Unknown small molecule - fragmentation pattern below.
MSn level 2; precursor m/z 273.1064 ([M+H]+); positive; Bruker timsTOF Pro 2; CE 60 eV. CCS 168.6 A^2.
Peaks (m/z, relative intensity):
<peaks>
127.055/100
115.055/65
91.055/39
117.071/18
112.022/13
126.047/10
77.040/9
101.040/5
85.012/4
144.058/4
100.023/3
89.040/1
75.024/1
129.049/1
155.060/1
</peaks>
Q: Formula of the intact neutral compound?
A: C15H16N2OS
Q: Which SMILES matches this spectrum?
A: O=C(NCCc1cscn1)C1CC1c1ccccc1
